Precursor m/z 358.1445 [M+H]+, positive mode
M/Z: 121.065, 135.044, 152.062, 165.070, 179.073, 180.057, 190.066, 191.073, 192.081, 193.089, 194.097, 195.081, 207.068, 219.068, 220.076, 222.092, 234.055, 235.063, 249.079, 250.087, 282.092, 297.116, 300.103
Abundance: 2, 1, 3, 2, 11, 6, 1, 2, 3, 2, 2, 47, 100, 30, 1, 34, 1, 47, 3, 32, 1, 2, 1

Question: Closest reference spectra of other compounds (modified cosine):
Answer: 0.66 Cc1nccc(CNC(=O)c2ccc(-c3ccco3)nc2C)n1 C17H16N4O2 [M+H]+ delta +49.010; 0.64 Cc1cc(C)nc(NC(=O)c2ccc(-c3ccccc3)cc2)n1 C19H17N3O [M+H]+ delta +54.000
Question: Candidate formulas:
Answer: C23H19NO3 (+2.0 ppm), C15H23F4NO2S (-3.8 ppm), C13H17F6N5 (-4.5 ppm); 39 CHNOPSFCl formulas within 5 ppm
Question: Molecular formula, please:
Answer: C23H19NO3
Question: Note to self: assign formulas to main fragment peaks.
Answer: 250.087 C16H12NO2+; 235.063 C15H9NO2+; 222.092 C15H12NO+; 207.068 C14H9NO+; 195.081 C14H11O+
Question: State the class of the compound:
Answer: Diphenylmethanes
Question: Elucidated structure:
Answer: COc1ccc(C(=C2C(=O)Nc3ccccc32)c2ccc(OC)cc2)cc1
Question: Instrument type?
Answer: Orbitrap ID-X
Question: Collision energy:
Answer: NCE 60%
